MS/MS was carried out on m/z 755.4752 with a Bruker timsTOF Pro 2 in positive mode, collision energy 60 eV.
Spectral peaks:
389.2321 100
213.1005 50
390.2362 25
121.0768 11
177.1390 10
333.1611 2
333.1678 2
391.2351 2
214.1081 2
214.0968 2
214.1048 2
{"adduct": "[2M+Na]+", "formula": "C22H30N4O", "fragments": "389.2321 C22H30N4NaO+, 213.1005 C11H14N2NaO+, 177.1390 C11H17N2+, 121.0768 C7H9N2+", "groups": "amide, aniline nitrogen, benzene ring, pyrazole", "smiles": "CC(C)(C)n1ncc2c1CCCC2NC(=O)CN1CCCc2ccccc21"}
